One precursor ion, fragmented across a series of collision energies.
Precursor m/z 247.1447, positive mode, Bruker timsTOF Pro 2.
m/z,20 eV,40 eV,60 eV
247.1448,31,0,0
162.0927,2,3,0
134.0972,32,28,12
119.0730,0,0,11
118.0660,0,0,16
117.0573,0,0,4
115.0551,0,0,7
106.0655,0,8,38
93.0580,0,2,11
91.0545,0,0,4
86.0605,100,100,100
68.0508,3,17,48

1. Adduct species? [M+H]+
2. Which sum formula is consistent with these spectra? C14H18N2O2
3. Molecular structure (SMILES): c12ccccc1N(C(=O)C1CC(O)CN1)CC2C
